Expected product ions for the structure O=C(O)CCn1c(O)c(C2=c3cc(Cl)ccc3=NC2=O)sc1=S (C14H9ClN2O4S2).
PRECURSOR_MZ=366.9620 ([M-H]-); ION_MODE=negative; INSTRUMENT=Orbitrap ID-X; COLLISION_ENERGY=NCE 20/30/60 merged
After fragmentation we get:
30-100%: [179.967 207.962 235.957 294.940 [C11H4ClN2O2S2-]]
5-30%: [57.975 143.991 366.961 [C14H8ClN2O4S2-]]
0-5%: [209.978]
